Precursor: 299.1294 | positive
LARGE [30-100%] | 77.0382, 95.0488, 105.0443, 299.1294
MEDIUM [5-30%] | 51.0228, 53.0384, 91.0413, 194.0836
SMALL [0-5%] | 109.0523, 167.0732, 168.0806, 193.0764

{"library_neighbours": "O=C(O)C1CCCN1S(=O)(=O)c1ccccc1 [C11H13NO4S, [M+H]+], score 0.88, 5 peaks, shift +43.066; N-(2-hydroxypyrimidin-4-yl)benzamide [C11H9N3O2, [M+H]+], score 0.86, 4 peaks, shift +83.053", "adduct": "[M]+", "formula": "C19H15N4+", "fragments": "77.0382 C6H5+", "class": "Tetrazoles", "smiles": "n1(-c2ccccc2)nc(-c2ccccc2)n[n+]1-c1ccccc1", "name": "Triphenyltetrazolium", "instrument": "Orbitrap ID-X", "collision_energy": "stepped or merged NCE 20/30/60"}
